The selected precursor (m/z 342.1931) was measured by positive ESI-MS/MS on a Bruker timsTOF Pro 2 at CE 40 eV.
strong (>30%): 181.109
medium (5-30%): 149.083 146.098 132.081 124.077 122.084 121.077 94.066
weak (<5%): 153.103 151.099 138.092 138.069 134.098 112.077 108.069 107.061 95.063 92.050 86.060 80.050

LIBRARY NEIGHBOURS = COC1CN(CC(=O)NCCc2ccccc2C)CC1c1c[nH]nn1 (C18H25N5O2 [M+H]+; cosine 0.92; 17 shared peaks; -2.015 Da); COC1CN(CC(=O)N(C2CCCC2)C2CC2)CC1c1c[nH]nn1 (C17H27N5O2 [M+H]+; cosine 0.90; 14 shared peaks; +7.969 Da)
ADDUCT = [M+H]+
NEUTRAL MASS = 341.1852
CANDIDATE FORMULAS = C18H23N5O2 (+1.9 ppm), C14H29ClFN3O3 (-6.8 ppm), C15H33ClNO3P (-8.3 ppm); 33 CHNOPSFCl formulas within 10 ppm
FORMULA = C18H23N5O2
FRAGMENTS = 181.109 C8H13N4O+; 149.083 C7H9N4+; 122.084 C7H10N2+; 121.077 C7H9N2+; 94.066 C6H8N+
SMILES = O=C(CN1CC(OC)C(c2c[nH]nn2)C1)N1CCc2ccccc2C1
